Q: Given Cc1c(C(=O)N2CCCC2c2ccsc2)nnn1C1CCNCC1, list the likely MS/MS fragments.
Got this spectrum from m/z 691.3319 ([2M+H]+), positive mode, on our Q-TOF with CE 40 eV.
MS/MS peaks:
346.1705;1000 C17H24N5OS+,263.0961;183 C12H15N4OS+,249.1063;161,84.0812;43 C5H10N+,262.1639;29,236.0932;29,167.1182;28,301.1374;27
262.1707;26,318.1649;26
CCS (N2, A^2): 262.3
